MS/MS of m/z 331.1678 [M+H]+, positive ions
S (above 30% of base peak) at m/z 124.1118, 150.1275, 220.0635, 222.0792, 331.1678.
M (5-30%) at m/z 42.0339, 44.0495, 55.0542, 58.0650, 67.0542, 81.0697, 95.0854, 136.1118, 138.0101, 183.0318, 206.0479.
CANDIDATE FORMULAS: C16H19FN6O (+0.3 ppm), C18H23ClN4 (-1.8 ppm), C14H29F2O2PS (+3.4 ppm), C12H28Cl2N4O2 (+4.8 ppm), C13H25F3N2O2S (+5.0 ppm); 26 CHNOPSFCl formulas within 5 ppm
FORMULA: C18H23ClN4
SMILES: Cc1nc(N2CC(N3CC4CCCC4C3)C2)c(C#N)c(C)c1Cl
INSTRUMENT: Orbitrap ID-X, MSn scans merged into one pseudo-MS2
COLLISION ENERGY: NCE 20/40/45/60 merged
